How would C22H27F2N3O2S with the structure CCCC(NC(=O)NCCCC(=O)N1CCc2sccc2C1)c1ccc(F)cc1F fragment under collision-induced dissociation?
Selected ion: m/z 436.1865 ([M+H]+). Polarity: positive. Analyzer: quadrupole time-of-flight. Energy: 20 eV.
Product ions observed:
127.0359   5, 140.0531   4, 169.0830   25, 186.1097   24, 208.0799   14
225.1061   24, 251.0857   100, 253.0826   6, 268.1114   2, 436.1867   12
